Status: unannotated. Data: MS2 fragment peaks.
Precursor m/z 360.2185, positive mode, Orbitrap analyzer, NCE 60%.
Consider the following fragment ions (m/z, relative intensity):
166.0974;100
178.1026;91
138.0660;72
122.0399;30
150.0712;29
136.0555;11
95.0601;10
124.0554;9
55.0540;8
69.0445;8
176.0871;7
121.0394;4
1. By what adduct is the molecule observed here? [M+H]+
2. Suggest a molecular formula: C19H26FN5O
3. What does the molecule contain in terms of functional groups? aniline nitrogen; urea; benzene ring; piperidine; pyrazole; aryl fluoride
4. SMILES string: CCn1nc(C)c(NC(=O)NC2CCCN(c3ccccc3F)C2)c1C
